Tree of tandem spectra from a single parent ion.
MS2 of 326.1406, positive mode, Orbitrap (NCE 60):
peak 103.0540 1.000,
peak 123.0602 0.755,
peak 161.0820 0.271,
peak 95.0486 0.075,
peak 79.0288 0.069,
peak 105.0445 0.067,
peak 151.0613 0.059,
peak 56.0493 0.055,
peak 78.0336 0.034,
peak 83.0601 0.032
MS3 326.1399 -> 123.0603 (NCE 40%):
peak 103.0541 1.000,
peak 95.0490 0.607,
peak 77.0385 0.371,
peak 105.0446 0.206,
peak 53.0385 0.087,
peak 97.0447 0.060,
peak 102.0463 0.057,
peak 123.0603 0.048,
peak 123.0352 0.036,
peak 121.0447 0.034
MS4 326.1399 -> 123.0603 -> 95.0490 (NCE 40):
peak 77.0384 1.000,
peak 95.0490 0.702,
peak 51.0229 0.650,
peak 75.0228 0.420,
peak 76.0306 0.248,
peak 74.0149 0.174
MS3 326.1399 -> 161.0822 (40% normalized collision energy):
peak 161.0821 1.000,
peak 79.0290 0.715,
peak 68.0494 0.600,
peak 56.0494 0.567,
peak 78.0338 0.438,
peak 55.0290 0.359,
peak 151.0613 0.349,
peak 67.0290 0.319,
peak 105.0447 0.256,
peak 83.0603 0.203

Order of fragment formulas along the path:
C17H17FN5O+ -(C9H9N5O)-> C8H8F+
C17H17FN5O+ -(C9H8FNO)-> C8H9N4+
{"adduct": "[M+H]+", "formula": "C17H16FN5O", "smiles": "O=C(NCCc1ccc(F)cc1)c1ccc2nnc(C3CC3)n2n1"}
